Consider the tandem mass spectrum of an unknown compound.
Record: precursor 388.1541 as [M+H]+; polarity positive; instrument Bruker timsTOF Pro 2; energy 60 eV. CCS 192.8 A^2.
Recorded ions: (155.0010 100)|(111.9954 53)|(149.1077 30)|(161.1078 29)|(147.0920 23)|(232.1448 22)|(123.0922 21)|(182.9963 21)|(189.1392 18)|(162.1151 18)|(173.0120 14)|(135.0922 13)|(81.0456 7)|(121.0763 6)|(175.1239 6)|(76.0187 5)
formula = C19H22ClN5O2
smiles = C(N)(=O)c1cnc(C(=O)N2CCC(c3ncc4n3CCCC4)CC2)c(Cl)c1
name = 5-chloro-6-(4-{5H,6H,7H,8H-imidazo[1,5-a]pyridin-3-yl}piperidine-1-carbonyl)pyridine-3-carboxamide
